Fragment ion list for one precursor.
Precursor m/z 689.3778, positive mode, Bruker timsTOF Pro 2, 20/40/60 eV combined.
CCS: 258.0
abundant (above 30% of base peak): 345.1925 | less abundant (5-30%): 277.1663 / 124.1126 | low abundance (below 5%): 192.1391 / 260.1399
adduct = [2M+H]+
formula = C18H24N4O3
smiles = Cc1nc(C(=O)NCC2CC3CCC(C2)N3C(=O)C2CC2)cc(=O)[nH]1
